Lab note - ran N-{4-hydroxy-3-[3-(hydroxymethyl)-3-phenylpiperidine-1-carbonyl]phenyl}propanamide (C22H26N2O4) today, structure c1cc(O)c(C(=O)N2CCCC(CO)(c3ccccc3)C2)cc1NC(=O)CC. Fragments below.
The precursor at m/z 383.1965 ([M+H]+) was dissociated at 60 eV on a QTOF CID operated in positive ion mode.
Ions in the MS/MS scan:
# peak_mz | I(rel)
192.067 | 46
174.129 | 24
164.072 | 18
136.077 | 10
136.040 | 9
129.071 | 14
108.046 | 49
91.055 | 100
83.075 | 6
82.067 | 14
81.035 | 8
80.051 | 26
Ion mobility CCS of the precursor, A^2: 194.0
